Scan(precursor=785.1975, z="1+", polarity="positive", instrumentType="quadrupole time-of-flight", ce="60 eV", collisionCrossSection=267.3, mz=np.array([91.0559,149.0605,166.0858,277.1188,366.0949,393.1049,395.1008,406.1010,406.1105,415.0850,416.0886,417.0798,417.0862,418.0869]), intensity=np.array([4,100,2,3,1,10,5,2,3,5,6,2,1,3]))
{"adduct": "[2M+H]+", "formula": "C19H21ClN2O3S", "precursor_ion": "C38H43Cl2N4O6S2+", "fragments": "149.0605 C9H9O2+", "smiles": "COc1cc(C(=O)N2CCC(C)(NC(=O)c3cc(Cl)cs3)C2)ccc1C"}
